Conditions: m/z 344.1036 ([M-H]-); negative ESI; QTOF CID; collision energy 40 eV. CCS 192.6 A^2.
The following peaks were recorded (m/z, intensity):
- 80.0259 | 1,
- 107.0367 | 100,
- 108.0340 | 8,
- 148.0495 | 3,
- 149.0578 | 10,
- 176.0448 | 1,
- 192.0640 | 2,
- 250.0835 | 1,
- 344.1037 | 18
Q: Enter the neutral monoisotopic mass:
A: 345.1105
Q: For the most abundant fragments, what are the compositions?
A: 149.0578 C5H5N6-, 107.0367 C4H3N4-
Q: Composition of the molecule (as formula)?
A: C15H16ClN7O
Q: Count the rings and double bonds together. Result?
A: 11
Q: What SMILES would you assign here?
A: Cc1nc(C(=O)NC(C)(C)c2cccc(Cl)c2)nn1-c1nnc[nH]1
